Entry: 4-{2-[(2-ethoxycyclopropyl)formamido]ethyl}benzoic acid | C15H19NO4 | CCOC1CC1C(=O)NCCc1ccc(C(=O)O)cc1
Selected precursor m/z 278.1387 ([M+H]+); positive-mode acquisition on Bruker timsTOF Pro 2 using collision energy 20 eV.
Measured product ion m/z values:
85.028:70[C4H5O2+] 105.071:52[C8H9+] 131.051:328[C9H7O+] 149.059:191[C9H9O2+] 204.103:169[C12H14NO2+] 214.090:43[C13H12NO2+] 232.098:999[C13H14NO3+] 260.127:118
CCS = 172.5
